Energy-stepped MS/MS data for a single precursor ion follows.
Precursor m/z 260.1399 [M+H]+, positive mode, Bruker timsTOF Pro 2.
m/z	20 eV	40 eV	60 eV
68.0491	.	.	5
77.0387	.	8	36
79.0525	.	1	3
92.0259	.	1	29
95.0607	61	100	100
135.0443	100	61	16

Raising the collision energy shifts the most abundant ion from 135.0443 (C8H7O2+) to 95.0607 (C5H7N2+).
Question: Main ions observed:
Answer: 135.0443 C8H7O2+; 95.0607 C5H7N2+; 77.0387 C6H5+
Question: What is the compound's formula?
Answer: C14H17N3O2
Question: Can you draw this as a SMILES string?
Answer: COc1ccccc1C(=O)N(C)Cc1cnn(C)c1
